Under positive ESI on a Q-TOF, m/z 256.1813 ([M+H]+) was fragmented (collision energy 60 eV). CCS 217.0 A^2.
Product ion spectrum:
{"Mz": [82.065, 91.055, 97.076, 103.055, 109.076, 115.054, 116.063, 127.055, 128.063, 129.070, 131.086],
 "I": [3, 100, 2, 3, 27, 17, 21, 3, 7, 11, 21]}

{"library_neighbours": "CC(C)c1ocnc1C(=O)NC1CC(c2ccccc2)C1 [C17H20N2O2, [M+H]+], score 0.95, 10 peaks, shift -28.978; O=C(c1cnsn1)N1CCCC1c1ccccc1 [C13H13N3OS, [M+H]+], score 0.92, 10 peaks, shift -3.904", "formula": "C16H21N3", "fragments": "131.086 C10H11+; 116.063 C9H8+; 115.054 C9H7+; 109.076 C6H9N2+; 91.055 C7H7+", "groups": "secondary amine; benzene ring; pyrazole", "smiles": "n1[nH]c(C)c(CNC2CCCc3ccccc32)c1C"}
